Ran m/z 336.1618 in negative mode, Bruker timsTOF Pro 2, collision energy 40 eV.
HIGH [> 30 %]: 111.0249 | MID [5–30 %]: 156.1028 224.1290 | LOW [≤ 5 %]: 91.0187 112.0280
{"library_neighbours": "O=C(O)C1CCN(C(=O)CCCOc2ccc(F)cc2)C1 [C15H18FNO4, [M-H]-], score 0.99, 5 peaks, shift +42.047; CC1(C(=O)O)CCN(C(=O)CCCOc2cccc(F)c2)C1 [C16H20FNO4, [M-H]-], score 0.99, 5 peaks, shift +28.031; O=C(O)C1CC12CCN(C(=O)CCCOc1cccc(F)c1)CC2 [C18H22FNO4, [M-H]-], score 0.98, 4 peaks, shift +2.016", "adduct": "[M-H]-", "neutral_mass": "337.1689", "formula": "C18H24FNO4", "fragments": "224.1290 C12H18NO3-; 156.1028 C8H14NO2-; 111.0249 C6H4FO-", "groups": "carboxylic acid, amide, benzene ring, piperidine, aryl fluoride", "name": "3-{1-[4-(2-fluorophenoxy)butanoyl]piperidin-3-yl}propanoic acid", "smiles": "C1C(CCC(=O)O)CCCN1C(=O)CCCOc1ccccc1F"}
